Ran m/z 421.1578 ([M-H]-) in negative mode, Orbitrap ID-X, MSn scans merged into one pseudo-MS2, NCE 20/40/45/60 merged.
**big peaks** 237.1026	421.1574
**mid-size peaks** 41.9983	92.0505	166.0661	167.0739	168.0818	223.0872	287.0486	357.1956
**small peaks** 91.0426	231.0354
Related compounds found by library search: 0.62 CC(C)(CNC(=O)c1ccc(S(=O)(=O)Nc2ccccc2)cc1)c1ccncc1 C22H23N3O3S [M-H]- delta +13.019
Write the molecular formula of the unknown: C24H26N2O3S
Suggested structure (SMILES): CCCCN(Cc1ccccc1)C(=O)c1ccc(S(=O)(=O)Nc2ccccc2)cc1
